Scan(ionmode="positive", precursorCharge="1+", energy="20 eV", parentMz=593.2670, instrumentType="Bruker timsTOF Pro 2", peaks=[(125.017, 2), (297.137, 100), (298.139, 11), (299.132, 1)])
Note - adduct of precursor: [2M+H]+
Q: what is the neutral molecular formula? C15H21ClN2O2
Suggested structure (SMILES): CC1CN(C(=O)COCc2ccccc2Cl)CC(C)N1
